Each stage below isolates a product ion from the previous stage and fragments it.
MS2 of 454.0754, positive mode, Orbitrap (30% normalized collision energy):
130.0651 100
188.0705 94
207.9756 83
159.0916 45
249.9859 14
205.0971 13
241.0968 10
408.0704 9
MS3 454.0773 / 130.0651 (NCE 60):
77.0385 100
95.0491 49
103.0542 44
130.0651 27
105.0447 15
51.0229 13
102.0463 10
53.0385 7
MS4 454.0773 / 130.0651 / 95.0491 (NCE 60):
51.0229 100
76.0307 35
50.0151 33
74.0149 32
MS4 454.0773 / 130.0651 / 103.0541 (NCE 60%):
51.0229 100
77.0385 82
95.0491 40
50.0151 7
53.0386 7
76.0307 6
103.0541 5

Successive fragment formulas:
C22H21BrN3O3+, minus C13H13BrN2O3 gives C9H8N+, minus CHN gives C8H7+
adduct	[M+H]+
formula	C22H20BrN3O3
class	Carboxylic acids and derivatives
smiles	O=C(CCn1ccc2c(Br)cccc21)NC(Cc1c[nH]c2ccccc12)C(=O)O
